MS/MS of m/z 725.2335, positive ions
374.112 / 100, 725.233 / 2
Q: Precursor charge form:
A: [2M+Na]+
Q: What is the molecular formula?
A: C19H17N3O4
Q: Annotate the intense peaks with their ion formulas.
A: 374.112 C19H17N3NaO4+
Q: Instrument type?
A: Bruker timsTOF Pro 2
Q: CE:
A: stepped 20/40/60 eV
Q: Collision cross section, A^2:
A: 255.1
